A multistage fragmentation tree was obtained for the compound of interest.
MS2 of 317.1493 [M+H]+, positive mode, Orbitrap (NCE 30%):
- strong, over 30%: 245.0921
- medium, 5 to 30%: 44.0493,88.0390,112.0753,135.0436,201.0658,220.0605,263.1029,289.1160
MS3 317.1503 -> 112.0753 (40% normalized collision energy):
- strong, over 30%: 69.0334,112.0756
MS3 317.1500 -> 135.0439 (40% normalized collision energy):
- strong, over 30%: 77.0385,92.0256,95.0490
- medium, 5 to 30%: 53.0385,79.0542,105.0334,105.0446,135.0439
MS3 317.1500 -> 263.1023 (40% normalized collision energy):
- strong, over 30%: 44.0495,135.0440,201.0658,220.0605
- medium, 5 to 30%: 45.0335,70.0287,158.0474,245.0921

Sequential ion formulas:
C17H21N2O4+ -(C11H11NO3)-> C6H10NO+
C17H21N2O4+ -(C4H6)-> C13H15N2O4+
{"formula": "C17H20N2O4", "smiles": "COc1ccccc1-c1cc(C(=O)N2CCOCCC2C)no1"}
